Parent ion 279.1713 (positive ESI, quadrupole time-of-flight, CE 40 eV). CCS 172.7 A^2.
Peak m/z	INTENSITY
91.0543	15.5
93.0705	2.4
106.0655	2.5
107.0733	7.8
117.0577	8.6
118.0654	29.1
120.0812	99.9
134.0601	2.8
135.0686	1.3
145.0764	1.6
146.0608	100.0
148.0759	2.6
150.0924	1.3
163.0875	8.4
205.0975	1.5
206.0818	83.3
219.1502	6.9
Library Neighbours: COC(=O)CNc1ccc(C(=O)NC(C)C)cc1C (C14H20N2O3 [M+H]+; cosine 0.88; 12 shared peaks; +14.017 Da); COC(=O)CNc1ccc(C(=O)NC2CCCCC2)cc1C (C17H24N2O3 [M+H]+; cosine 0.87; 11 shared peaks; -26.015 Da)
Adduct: [M+H]+
Formula: C15H22N2O3
Groups: ester; amide; methoxy; aniline nitrogen; benzene ring
Smiles: COC(=O)CNc1ccc(C(=O)NCC(C)C)cc1C
